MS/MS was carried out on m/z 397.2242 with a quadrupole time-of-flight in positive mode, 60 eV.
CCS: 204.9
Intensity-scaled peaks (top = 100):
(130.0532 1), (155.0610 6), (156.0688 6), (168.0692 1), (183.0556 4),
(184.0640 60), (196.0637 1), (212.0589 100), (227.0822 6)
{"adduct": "[M+H]+", "neutral_mass": "396.2161", "candidate_formulas": "C21H36Cl2F2 (+1.8 ppm), C22H28N4O3 (+2.0 ppm), C22H28F4N2 (-4.9 ppm), C19H34F2O4S (+5.9 ppm); 63 CHNOPSFCl formulas within 10 ppm", "formula": "C22H28N4O3", "name": "N-(2-methoxyphenyl)-3-[4-(oxan-4-yl)piperazine-1-carbonyl]pyridin-2-amine", "smiles": "COc1ccccc1Nc1ncccc1C(=O)N1CCN(C2CCOCC2)CC1"}
